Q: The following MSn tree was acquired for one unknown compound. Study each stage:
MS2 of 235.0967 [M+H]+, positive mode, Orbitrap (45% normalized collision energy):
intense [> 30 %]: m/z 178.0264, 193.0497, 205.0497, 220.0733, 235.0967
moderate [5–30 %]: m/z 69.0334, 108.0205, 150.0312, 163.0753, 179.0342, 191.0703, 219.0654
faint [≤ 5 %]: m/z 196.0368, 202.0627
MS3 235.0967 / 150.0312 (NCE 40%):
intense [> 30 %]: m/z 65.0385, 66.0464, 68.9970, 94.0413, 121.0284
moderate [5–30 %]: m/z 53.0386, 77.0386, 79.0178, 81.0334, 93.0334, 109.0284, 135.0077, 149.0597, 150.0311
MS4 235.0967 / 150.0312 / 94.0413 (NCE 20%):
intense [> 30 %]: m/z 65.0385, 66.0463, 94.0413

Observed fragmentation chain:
C13H15O4+, minus C5H9O gives C8H6O3+, minus C2O2 gives C6H6O+
Formula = C13H14O4
Class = Benzopyrans / 1-benzopyrans
Smiles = c12c(OC)cc3c(c1OC(C)CC2=O)CCO3
Name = Antibiotic LL-D253gamma
